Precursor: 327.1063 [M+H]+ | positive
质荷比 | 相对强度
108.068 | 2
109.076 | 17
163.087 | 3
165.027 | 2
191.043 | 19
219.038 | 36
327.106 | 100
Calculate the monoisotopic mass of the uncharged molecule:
326.0991
Formulas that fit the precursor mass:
C14H13F3N4O2 (-0.1 ppm), C16H19FO4S (+0.7 ppm), C19H16ClFN2 (+1.3 ppm), C17H12F2N4O (+3.4 ppm), C19H18O3S (+4.2 ppm); 35 CHNOPSFCl formulas within 5 ppm
Formula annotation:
C14H13F3N4O2
Fragmentation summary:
219.038 C8H6F3N2O2+; 191.043 C7H6F3N2O+; 109.076 C6H9N2+
In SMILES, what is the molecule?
CC(C(=O)NCc1ccncc1)n1nc(C(F)(F)F)ccc1=O
Instrument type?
Orbitrap ID-X
Collision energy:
NCE 20%
